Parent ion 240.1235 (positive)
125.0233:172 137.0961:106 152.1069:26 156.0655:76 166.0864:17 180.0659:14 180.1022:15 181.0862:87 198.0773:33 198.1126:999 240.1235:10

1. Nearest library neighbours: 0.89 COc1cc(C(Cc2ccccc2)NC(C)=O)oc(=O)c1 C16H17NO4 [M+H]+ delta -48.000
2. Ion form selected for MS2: [M+H]+
3. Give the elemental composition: C12H17NO4
4. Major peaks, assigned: 198.1126 C10H16NO3+; 137.0961 C9H13O+; 125.0233 C6H5O3+
5. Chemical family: Pyranones and derivatives
6. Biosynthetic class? Polyketides > Cyclic polyketides > 2-pyrone derivatives
7. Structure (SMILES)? COc1cc(C(NC(C)=O)C(C)C)oc(=O)c1
8. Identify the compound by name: Campyrone C
9. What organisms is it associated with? Aspergillus niger
10. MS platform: Orbitrap ID-X
11. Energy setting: NCE 20%
